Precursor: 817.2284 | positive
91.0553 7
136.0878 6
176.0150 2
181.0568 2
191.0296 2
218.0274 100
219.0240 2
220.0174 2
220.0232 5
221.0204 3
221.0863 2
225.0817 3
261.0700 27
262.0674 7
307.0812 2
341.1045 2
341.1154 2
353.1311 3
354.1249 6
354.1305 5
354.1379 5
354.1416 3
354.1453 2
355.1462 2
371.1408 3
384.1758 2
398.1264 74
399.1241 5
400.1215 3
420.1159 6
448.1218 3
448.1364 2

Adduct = [2M+Na]+
Formula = C19H19N5O3S
Smiles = COc1ccc(-c2nc(C(=O)N3CCN(c4cnn(C)c4)C(=O)C3)cs2)cc1
Instrument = Bruker timsTOF Pro 2
Collision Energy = 60 eV
Ccs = 276.9
